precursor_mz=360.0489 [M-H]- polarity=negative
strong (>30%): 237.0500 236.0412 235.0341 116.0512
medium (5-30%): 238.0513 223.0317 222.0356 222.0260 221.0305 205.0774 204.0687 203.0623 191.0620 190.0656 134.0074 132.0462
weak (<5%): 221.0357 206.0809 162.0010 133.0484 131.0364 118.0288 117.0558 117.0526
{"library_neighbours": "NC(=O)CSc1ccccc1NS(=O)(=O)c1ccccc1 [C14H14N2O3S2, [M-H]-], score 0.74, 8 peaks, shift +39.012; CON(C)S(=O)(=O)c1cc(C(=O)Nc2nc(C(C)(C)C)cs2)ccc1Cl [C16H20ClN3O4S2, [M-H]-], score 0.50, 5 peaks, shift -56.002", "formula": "C16H15N3O3S2", "fragments": "134.0074 C7H4NS-, 116.0512 C8H6N-", "smiles": "Cc1cc(C#N)ccc1S(=O)(=O)Nc1ccccc1SCC(N)=O", "instrument": "Bruker timsTOF Pro 2", "collision_energy": "60 eV", "ccs": "177.5"}
